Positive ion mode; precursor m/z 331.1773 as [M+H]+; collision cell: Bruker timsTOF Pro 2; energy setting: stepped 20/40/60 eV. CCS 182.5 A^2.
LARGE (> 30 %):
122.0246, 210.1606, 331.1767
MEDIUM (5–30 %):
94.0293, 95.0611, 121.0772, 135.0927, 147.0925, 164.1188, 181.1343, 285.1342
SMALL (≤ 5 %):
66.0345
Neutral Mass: 330.1692
Precursor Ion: C17H23N4O3+
Fragments: 210.1606 C11H20N3O+; 122.0246 C6H4NO2+; 94.0293 C5H4NO+
Formula: C17H22N4O3
Rdbe: 9
Groups: amide; phenol; pyridine; pyrrolidine; pyrazole
Name: 5-[(3S,4R)-3-(ethoxymethyl)-4-(1-methyl-1H-pyrazol-4-yl)pyrrolidine-1-carbonyl]pyridin-2-ol
Smiles: CCOCC1CN(C(=O)c2ccc(O)nc2)CC1c1cnn(C)c1
